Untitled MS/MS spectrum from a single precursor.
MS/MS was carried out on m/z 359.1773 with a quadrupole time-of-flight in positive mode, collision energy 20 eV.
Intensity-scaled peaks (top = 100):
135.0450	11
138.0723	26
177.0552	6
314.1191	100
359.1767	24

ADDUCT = [M+H]+
FORMULA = C20H23FN2O3
SMILES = CN(C)C(CNC(=O)CCc1ccc2c(c1)OCO2)c1cccc(F)c1
